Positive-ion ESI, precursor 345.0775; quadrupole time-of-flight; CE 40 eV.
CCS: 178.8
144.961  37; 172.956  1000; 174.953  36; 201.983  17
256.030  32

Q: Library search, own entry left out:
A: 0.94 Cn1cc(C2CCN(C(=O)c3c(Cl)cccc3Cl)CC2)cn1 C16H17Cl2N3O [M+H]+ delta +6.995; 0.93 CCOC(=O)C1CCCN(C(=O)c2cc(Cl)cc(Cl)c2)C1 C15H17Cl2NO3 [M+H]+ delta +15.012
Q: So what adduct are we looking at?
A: [M+H]+
Q: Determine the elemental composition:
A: C15H18Cl2N2O3
Q: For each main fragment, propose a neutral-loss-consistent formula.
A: 256.030 C12H12Cl2NO+; 172.956 C7H3Cl2O+; 144.961 C6H3Cl2+
Q: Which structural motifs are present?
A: carboxylic acid, amide, tertiary amine, benzene ring, piperidine, aryl chloride
Q: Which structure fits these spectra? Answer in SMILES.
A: CN(CC(=O)O)C1CCN(C(=O)c2c(Cl)cccc2Cl)CC1
